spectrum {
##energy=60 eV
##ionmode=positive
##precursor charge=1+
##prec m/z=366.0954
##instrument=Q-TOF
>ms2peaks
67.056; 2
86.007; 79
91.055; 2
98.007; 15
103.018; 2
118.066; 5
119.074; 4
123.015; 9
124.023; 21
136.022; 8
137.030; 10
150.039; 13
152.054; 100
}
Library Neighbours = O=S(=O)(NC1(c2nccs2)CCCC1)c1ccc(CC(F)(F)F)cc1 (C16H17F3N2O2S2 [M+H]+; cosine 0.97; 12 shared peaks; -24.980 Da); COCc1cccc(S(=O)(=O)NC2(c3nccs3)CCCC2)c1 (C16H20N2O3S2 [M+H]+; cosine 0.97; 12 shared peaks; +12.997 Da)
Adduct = [M+H]+
Formula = C16H19N3O3S2
Fragments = 152.054 C8H10NS+, 124.023 C6H6NS+, 86.007 C3H4NS+
Name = N-methyl-4-{[1-(1,3-thiazol-2-yl)cyclopentyl]sulfamoyl}benzamide
Smiles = CNC(=O)c1ccc(S(=O)(=O)NC2(c3nccs3)CCCC2)cc1
